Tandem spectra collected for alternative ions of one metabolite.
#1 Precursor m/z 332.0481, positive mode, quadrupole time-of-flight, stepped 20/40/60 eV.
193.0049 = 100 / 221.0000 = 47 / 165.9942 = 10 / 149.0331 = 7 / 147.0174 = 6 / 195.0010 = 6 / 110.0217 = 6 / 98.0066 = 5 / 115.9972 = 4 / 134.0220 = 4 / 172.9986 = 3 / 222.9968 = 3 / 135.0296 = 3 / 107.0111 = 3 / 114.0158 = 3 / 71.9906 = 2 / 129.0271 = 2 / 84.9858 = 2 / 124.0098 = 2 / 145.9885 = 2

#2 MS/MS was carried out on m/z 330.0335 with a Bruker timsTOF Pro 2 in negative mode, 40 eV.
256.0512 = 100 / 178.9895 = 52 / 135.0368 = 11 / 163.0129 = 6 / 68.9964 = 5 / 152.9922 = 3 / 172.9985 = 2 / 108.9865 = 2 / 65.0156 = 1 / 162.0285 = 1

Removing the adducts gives 331.0408 from 332.0481 as [M+H]+; 331.0408 from 330.0335 as [M-H]-.
{"formula": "C13H9F4N3OS", "fragments": "from the [M-H]- precursor, 178.9895 C5H2F3N2S-; 68.9964 CF3-", "smiles": "O=C(CSc1nccc(C(F)(F)F)n1)Nc1cccc(F)c1"}
